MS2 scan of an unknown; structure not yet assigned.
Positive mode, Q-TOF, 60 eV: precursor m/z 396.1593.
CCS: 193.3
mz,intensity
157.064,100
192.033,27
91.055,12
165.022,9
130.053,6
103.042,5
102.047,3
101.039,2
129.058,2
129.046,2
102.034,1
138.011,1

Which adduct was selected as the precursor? [M+H]+. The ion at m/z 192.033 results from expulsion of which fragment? C12H16N2O. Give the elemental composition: C21H22ClN5O. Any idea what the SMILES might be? O=C(Cc1ccccc1)N1CCN(Cc2ccc(Cl)cc2-n2cncn2)CC1. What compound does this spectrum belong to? 1-(4-{[4-chloro-2-(1H-1,2,4-triazol-1-yl)phenyl]methyl}piperazin-1-yl)-2-phenylethan-1-one.
